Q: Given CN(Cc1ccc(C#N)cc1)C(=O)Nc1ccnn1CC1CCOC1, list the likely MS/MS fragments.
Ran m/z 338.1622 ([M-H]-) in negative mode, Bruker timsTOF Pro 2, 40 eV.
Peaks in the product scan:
**over 30%** 102.0351 [C7H4N-]
**5 to 30%** 107.0124, 130.0539 [C8H6N2-]
**up to 5%** 143.0619 [C9H7N2-], 145.0766 [C9H9N2-], 192.0782 [C9H10N3O2-]
Ion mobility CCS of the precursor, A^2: 184.8
